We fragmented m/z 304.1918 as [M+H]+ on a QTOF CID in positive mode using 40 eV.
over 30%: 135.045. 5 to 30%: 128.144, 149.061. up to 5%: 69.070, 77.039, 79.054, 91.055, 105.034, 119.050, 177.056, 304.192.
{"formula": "C18H25NO3", "smiles": "N1(C(=O)CCc2cccc3c2OCO3)CCCCC1CCC"}
